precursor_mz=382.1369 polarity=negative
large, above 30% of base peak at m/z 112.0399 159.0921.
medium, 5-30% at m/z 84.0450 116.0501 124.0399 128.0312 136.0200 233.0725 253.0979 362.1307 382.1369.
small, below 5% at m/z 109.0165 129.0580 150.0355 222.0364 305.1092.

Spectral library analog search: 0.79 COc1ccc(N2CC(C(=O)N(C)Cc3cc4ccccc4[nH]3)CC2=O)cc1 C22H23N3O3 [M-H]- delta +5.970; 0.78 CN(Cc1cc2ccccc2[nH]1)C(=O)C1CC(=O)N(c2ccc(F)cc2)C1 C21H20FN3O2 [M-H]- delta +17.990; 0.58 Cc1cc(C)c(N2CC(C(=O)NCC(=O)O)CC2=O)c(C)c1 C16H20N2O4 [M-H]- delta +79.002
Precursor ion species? [M-H]-
Candidate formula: C21H19F2N3O2
For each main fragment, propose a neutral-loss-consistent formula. 159.0921 C10H11N2-, 128.0312 C6H4F2N-, 124.0399 C6H6NO2-, 112.0399 C5H6NO2-, 84.0450 C4H6NO-
Structure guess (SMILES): CN(Cc1cc2ccccc2[nH]1)C(=O)C1CC(=O)N(c2c(F)cccc2F)C1
MS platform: Orbitrap ID-X
Collision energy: merged NCE 20/30/60
